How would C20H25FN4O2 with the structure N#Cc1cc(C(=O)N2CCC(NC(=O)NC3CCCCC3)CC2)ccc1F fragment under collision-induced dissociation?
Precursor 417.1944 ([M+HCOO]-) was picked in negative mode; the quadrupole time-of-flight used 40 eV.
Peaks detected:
[120.025,30], [163.028,6], [163.033,6], [246.105,100]
